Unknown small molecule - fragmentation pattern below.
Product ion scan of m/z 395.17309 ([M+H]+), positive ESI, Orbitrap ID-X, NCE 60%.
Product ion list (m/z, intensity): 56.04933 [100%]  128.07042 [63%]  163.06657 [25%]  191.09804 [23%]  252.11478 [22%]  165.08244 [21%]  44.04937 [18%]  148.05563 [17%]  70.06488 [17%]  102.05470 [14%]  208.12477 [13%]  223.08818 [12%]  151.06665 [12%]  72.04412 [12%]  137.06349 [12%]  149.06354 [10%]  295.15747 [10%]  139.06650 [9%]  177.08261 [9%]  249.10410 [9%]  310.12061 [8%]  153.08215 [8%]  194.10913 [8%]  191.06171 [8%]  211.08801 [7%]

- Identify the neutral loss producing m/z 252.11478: C6H9NO3
- Formula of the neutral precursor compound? C18H23FN4O5
- Degree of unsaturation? 9
- What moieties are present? amide; alcohol; aniline nitrogen; carbamate; benzene ring; piperazine; aryl fluoride
- What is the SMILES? CC(=O)NCC1CN(c2ccc(N3CCN(C(=O)CO)CC3)c(F)c2)C(=O)O1
- Can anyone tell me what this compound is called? Eperezolid
